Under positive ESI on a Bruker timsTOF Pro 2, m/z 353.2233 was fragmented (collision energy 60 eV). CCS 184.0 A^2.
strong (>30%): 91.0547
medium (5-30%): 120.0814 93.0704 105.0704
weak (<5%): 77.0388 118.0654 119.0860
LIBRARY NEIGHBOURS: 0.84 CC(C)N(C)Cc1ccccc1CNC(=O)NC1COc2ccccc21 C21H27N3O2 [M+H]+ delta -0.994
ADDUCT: [M+H]+
CANDIDATE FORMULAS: C20H33O3P (-2.0 ppm), C22H28N2O2 (+2.7 ppm), C15H33FN4S2 (+8.4 ppm); 30 CHNOPSFCl formulas within 10 ppm
FORMULA: C22H28N2O2
DIAGNOSTIC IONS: 91.0547 = benzyl/tropylium; 77.0388 = phenyl
SMILES: O1CCN(Cc2ccccc2CNC(=O)C(CC)c2ccccc2)CC1
